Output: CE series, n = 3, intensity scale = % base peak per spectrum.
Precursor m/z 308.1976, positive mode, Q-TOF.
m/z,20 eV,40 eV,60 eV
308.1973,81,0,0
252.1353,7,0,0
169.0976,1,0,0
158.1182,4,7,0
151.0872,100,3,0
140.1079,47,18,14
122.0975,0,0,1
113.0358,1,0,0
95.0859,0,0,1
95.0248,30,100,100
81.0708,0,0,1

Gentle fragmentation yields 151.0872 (C8H11N2O+) as the main ion, while stronger fragmentation makes 95.0248 (C4H3N2O+) the main ion.
1. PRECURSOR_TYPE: [M+H]+
2. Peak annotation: 151.0872 C8H11N2O+; 140.1079 C8H14NO+; 95.0248 C4H3N2O+
3. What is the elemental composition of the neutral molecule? C16H25N3O3
4. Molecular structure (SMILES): CC(C)(C)n1cc(C(=O)N2CCCCC2CCC(=O)O)cn1
